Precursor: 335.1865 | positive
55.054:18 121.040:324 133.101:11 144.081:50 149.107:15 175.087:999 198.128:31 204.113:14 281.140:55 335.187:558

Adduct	[M+H]+
Neutral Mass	334.1794
Formula	C20H22N4O
Precursor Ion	C20H23N4O+
Smiles	O=C(NCCc1c[nH]c2ccccc12)c1ccc(NCC2CC2)nc1
Instrument	Orbitrap ID-X
Collision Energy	NCE 20
